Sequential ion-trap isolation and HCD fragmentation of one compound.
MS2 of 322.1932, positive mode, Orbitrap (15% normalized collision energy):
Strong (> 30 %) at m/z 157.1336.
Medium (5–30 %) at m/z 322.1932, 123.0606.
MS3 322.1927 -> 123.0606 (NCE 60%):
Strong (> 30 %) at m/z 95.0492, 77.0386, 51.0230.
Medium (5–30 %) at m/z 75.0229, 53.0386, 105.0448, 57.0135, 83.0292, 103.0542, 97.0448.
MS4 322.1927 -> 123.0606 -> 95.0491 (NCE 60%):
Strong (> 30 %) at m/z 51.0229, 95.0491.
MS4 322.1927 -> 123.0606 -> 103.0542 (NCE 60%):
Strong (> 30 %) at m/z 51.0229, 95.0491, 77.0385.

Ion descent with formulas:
C17H25FN3O2+ -(C9H17N3O2)-> C8H8F+ -(FH)-> C8H7+
Ionized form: [M+H]+. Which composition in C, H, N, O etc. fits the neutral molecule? C17H24FN3O2. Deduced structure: CC(=O)N1CCC(CN(C)C(=O)NCc2ccc(F)c(C)c2)C1.
